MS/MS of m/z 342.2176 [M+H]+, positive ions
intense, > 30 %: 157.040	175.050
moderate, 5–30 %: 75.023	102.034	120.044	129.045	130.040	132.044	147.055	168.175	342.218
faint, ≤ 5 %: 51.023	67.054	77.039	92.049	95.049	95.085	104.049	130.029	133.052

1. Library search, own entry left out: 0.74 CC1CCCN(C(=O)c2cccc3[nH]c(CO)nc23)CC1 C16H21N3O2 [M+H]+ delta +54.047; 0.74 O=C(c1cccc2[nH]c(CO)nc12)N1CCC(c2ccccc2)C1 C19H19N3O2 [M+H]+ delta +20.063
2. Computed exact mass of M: 341.2103
3. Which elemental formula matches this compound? C20H27N3O2
4. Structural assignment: C12(CCCCC1)CCCN(C(=O)Nc1cccc3c1CNC3=O)CC2
5. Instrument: Orbitrap ID-X, MSn scans merged into one pseudo-MS2
6. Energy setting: NCE 20/40/45/60 merged
